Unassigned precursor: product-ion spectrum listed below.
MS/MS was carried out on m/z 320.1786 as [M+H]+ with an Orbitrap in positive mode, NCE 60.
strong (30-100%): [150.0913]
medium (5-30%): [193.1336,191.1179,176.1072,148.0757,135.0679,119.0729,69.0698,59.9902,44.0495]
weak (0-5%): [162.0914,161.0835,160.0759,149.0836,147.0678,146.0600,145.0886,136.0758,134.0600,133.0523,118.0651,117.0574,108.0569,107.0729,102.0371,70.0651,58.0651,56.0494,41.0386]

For [M+H]+ the neutral molecule weighs 320.1786 - 1.0073 = 319.1713.
My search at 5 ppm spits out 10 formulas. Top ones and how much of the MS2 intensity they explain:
C17H25N3OS -1.6 ppm, 100%
C19H26ClNO +3.2 ppm, 83%
C18H26NO2P +3.8 ppm, 83%
A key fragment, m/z 193.1336, matches C11H17N2O+ derived from C17H25N3OS and has no counterpart in C19H26ClNO.
Assigned: C17H25N3OS; ppm error -1.6; rings + double bonds 7.
Which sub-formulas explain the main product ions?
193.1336 C11H17N2O+, loss of C6H9NS
150.0913 C9H12NO+, loss of C8H14N2S
148.0757 C9H10NO+, loss of C8H16N2S
135.0679 C8H9NO+, loss of C9H17N2S
119.0729 C8H9N+, loss of C9H17N2OS
69.0698 C5H9+, loss of C12H17N3OS
59.9902 CH2NS+, loss of C16H24N2O
Answer: C17H25N3OS, c1c(OC)cccc1N1CCN(C(=S)NC2CCCC2)CC1
